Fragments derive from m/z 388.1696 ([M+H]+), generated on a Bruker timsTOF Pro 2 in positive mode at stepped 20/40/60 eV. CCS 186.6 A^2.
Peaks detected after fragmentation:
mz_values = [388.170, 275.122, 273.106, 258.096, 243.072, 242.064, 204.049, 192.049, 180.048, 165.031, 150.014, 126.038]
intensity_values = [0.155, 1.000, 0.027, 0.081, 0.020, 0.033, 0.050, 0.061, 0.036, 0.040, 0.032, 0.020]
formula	C20H25N3O3S
precursor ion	C20H26N3O3S+
fragments	275.122 C15H19N2OS+; 258.096 C15H16NOS+; 242.064 C14H12NOS+; 204.049 C11H10NOS+; 192.049 C10H10NOS+; 180.048 C9H10NOS+
groups	amide, methoxy, benzene ring, piperidine, thiazole
name	N-(1-{4-[4-(2-methoxyphenyl)-1,3-thiazol-2-yl]piperidin-1-yl}-1-oxopropan-2-yl)acetamide
smiles	COc1ccccc1-c1csc(C2CCN(C(=O)C(C)NC(C)=O)CC2)n1
